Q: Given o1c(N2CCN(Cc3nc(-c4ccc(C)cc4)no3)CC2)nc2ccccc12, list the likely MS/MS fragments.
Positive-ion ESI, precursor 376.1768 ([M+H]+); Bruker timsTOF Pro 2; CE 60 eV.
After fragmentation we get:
strong (>30%): 80.050 [C5H6N+] 82.065 [C5H8N+] 161.072 [C9H9N2O+]
medium (5-30%): 134.061 135.056 [C7H7N2O+] 147.056 [C8H7N2O+] 173.071 [C10H9N2O+] 187.087 [C11H11N2O+]
